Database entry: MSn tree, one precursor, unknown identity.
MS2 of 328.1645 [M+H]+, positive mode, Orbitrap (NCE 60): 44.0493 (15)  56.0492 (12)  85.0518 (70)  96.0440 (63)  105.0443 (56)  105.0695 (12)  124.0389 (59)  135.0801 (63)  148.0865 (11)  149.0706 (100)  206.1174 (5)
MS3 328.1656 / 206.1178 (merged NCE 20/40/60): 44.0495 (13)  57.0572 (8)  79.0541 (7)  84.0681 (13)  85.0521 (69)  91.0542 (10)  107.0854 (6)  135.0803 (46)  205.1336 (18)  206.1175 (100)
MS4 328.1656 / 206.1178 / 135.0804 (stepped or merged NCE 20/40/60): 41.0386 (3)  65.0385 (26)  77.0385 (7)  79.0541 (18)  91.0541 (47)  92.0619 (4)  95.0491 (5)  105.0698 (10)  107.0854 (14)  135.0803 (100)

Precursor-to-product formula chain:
C18H22N3O3+, minus C6H6N2O gives C12H16NO2+, minus C3H5NO gives C9H11O+
FORMULA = C18H21N3O3
SMILES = c1c(OCC(=O)NCCNC(=O)c2ccccn2)ccc(C)c1C
NAME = N-(2-{[(3,4-dimethylphenoxy)acetyl]amino}ethyl)pyridine-2-carboxamide
